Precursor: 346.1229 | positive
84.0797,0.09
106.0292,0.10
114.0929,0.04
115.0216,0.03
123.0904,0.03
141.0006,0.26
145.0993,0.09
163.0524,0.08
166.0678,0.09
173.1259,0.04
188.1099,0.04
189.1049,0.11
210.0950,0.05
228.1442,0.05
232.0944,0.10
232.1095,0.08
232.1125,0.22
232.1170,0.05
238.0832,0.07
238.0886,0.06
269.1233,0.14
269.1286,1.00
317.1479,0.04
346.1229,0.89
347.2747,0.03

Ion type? [M+H]+
Formula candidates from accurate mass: C13H22ClF2NO5 (+0.5 ppm), C17H16F5NO (+1.2 ppm), C17H19N3O3S (+2.6 ppm); 73 CHNOPSFCl formulas within 10 ppm
Candidate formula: C17H19N3O3S
Assign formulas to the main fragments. 232.1095 C12H14N3O2+, 166.0678 C9H12NS+, 141.0006 C6H5O2S+, 106.0292 C6H4NO+, 84.0797 C5H10N+
What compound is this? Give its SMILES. CSc1ccc(C(=O)NC2CCN(C(=O)c3ccncc3)CC2)o1
MS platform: Bruker timsTOF Pro 2
Collision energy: 20 eV
Collision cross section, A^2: 184.8
